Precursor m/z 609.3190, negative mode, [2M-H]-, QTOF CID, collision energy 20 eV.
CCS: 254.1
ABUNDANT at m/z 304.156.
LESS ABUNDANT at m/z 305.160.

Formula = C17H23NO4
Fragments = 304.156 C17H22NO4-
